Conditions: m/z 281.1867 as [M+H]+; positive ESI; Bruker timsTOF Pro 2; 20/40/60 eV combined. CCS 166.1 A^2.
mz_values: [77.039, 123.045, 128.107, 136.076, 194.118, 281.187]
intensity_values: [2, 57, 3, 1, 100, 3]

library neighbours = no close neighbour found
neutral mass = 280.1787
formula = C15H24N2O3
precursor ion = C15H25N2O3+
fragments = 194.118 C11H16NO2+; 123.045 C7H7O2+
smiles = C1CN(CC(C)N(C)C(=O)c2occ(C)c2C)CCO1
